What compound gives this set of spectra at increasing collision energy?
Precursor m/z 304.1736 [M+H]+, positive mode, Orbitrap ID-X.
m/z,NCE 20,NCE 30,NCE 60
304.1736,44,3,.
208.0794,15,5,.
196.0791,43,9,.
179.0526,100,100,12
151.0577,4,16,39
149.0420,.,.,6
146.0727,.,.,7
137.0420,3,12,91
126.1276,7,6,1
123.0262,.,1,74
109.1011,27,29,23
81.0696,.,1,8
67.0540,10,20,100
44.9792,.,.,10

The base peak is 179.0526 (C10H11OS+) when the collision energy is low and 67.0540 (C5H7+) when it is high.
1. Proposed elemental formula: C18H25NOS
2. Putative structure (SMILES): Cc1ccc(SCCC(=O)NCCC2=CCCCC2)cc1
